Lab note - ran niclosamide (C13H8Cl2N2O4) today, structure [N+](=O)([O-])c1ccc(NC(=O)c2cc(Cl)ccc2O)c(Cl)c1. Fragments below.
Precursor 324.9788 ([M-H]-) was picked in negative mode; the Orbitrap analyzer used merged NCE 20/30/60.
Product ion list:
**high** 170.996	324.978	289.001
**mid** 135.020	105.022
**low** 140.998	179.010	151.991	243.008
